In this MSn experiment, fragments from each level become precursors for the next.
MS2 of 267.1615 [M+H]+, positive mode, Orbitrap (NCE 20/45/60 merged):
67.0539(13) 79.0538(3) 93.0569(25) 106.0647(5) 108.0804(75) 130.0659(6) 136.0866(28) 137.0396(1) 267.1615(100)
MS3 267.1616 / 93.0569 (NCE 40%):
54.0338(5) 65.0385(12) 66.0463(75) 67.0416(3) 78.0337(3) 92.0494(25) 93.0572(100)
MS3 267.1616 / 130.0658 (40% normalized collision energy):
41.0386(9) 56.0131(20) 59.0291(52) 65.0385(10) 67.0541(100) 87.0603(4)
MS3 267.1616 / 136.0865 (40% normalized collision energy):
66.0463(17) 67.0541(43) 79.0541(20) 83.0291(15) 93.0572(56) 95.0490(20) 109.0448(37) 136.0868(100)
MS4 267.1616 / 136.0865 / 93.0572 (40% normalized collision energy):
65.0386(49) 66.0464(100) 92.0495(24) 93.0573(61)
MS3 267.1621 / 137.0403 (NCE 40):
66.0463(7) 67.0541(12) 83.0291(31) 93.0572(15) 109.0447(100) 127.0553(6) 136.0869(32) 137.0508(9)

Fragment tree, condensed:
C13H20FN4O+, minus C7H11N3 gives C6H9FNO+
C13H20FN4O+, minus C6H10FNO gives C7H10N3+, minus CH3N2 gives C6H7N+
C13H20FN4O+, minus C5H14N4 gives C8H6FO+
Q: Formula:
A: C13H19FN4O
Q: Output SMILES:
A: Cn1nnc2c1CC(C(=O)N1CCCC1CF)CC2
